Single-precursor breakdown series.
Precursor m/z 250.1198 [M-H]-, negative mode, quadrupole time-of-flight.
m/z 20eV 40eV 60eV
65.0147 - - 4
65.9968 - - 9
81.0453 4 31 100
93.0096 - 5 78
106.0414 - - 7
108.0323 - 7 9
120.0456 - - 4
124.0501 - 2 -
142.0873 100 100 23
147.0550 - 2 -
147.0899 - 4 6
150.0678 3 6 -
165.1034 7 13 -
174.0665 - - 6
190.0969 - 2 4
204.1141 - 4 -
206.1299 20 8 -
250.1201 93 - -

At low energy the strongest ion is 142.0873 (C7H12NO2-), but at high energy 81.0453 (C4H5N2-) outgrows it.
Question: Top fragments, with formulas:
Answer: 206.1299 C11H16N3O-; 165.1034 C9H13N2O-; 142.0873 C7H12NO2-; 93.0096 C4HN2O-; 81.0453 C4H5N2-
Question: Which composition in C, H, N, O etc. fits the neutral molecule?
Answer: C12H17N3O3
Question: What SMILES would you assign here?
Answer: Cc1[nH]ncc1C(=O)N1CCC(C(=O)O)CC1C
